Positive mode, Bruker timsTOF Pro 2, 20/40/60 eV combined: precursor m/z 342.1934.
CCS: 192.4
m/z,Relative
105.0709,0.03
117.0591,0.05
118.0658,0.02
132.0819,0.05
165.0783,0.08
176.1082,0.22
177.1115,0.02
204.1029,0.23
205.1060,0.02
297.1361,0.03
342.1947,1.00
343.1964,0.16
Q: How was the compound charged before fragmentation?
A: [M+H]+
Q: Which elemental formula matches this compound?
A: C18H23N5O2
Q: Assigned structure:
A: Cc1ccc(C(=O)Nc2cncnc2N(C)C)cc1N1CCOCC1
